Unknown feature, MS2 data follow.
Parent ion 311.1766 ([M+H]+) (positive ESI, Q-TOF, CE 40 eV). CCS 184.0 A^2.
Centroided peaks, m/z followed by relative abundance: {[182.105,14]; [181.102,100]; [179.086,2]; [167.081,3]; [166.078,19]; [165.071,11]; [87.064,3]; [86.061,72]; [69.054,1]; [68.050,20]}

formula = C19H22N2O2
smiles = Cc1cccc(-c2cccc(CNC(=O)C3CC(O)CN3)c2)c1
name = (2R,4R)-4-hydroxy-N-({3'-methyl-[1,1'-biphenyl]-3-yl}methyl)pyrrolidine-2-carboxamide
